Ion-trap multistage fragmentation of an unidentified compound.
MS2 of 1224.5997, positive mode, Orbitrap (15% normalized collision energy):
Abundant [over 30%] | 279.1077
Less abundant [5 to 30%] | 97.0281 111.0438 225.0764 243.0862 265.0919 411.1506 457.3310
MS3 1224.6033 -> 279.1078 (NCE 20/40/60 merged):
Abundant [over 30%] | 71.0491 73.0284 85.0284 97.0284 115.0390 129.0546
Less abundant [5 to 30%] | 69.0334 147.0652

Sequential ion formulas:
C57H94NO27+ -(C46H75NO19)-> C11H19O8+
{"adduct": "[M+NH4]+", "formula": "C57H90O27", "class": "Terpene glycosides", "smiles": "CC1OC(OC2C(OC(=O)C34CCC(C)(C)CC3C3=CCC5C6(C)CC(O)C(OC7OC(CO)C(O)C(O)C7OC7OCC(O)C(O)C7O)C(C)(C(=O)O)C6CCC5(C)C3(C)CC4)OCC(O)C2O)C(O)C(O)C1OC1OCC(O)C(O)C1O"}
